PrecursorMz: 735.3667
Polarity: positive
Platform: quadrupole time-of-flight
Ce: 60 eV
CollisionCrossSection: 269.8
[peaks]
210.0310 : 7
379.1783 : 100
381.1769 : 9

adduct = [2M+Na]+
neutral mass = 356.1882
formula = C16H28N4O3S
fragments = 210.0310 C6H9N3NaO2S+
smiles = Cc1nc(S(=O)(=O)NCCC(=O)NCCC2CCCCC2)cn1C
